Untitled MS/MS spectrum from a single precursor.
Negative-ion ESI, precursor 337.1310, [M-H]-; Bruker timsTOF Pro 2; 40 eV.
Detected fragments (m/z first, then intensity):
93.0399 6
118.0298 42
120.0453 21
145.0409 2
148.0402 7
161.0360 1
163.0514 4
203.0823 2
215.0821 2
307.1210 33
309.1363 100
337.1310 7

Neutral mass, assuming [M-H]-: 337.1310 + 1.0073 = 338.1383 Da.
56 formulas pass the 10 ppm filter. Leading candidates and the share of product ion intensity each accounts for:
C9H20FN8O3P +0.8 ppm, 95%
C11H18N10OS -0.9 ppm, 92%
C18H18N4O3 +1.1 ppm, 97%
C13H21F3N4OS -1.6 ppm, 92%
C15H19FN4O4 -2.2 ppm, 97%
Fragment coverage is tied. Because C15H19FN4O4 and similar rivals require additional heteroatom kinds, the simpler C18H18N4O3 is chosen (+1.1 ppm; RDBE 12).
Annotated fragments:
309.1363 C17H17N4O2-, loss of carbon monoxide (CO)
307.1210 C17H15N4O2-, loss of formaldehyde (CH2O)
148.0402 C8H6NO2-, loss of C10H11N3O
120.0453 C7H6NO-, loss of C11H11N3O2
118.0298 C7H4NO-, loss of C11H13N3O2
Fragmentation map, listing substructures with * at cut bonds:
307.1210 *C(=O)Nc1cccc(C(=O)NC2CCN(c3ccccn3)C2)c1*
148.0402 *c1cccc2c1OCC(=O)N2
Formula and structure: C18H18N4O3; O=C1COc2c(cccc2C(=O)NC2CCN(c3ccccn3)C2)N1
